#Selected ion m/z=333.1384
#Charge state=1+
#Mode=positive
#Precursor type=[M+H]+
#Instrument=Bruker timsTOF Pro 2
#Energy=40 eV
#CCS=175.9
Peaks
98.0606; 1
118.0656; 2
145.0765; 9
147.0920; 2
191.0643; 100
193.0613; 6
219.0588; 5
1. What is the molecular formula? C16H20N4O2S
2. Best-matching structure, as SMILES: C(Sc1nc(C)c(C)c(C)c1C#N)C(=O)NC1CCN(C)C1=O
